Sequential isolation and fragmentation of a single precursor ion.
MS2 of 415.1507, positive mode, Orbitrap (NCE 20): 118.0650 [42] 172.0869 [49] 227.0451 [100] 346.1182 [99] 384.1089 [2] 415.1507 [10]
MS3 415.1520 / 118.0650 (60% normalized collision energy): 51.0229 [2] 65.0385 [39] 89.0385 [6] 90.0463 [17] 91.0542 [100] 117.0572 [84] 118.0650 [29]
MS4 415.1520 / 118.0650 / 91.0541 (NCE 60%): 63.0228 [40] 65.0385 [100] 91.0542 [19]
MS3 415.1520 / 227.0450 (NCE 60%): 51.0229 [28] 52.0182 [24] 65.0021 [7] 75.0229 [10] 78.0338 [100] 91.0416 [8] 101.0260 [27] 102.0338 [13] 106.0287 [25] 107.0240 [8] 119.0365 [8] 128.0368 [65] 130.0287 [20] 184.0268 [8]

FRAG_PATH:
C22H19N6O3+, minus C14H11N5O3 gives C8H8N+, minus CHN gives C7H7+
C22H19N6O3+, minus C10H12N4 gives C12H7N2O3+
Q: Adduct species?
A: [M+H]+
Q: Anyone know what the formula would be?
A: C22H18N6O3
Q: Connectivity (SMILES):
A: Cc1noc2nc(-c3ccco3)cc(C(=O)NCc3ccccc3Cn3cncn3)c12
